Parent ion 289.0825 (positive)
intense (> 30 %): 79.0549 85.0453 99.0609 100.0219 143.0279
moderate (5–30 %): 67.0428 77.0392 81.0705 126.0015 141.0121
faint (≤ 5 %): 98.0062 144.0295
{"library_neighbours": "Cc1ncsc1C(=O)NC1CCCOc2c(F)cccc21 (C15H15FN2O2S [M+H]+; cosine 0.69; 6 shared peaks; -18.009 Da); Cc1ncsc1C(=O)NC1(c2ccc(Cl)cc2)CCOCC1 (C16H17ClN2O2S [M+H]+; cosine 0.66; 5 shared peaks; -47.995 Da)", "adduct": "[M+H]+", "formula": "C12H14F2N2O2S", "smiles": "C(=O)(CC1CCCC1(F)F)Nc1csc(C(N)=O)c1", "name": "4-[2-(2,2-difluorocyclopentyl)acetamido]thiophene-2-carboxamide", "instrument": "Bruker timsTOF Pro 2", "collision_energy": "40 eV", "ccs": "168.6"}
